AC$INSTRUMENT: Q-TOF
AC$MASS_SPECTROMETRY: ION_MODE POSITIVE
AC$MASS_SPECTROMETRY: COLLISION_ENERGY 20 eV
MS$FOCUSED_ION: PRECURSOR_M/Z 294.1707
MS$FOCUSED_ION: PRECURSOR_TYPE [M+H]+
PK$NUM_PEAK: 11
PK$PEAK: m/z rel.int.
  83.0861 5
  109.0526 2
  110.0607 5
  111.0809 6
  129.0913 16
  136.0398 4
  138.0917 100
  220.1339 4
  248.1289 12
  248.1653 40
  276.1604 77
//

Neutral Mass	293.1627
Formula	C16H23NO4
Groups	carboxylic acid; amide; benzene ring
Smiles	CCOc1ccccc1NC(=O)CC(C)(C(=O)O)C(C)C
